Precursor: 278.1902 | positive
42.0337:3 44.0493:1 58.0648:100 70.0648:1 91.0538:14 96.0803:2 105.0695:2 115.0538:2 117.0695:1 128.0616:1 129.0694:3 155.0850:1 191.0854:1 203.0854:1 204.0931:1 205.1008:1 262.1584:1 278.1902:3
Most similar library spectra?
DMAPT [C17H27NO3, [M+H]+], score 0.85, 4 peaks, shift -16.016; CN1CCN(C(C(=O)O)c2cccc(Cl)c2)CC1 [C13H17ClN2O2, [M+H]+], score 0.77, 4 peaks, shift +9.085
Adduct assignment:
[M]+
What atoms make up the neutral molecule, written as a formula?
C20H24N+
Name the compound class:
Diphenylmethanes
Structure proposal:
C1C[N+](C)(C)CCC1=C(c1ccccc1)c1ccccc1
Title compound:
Diphemanil
Instrument:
Orbitrap ID-X
Energy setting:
60% (normalized)
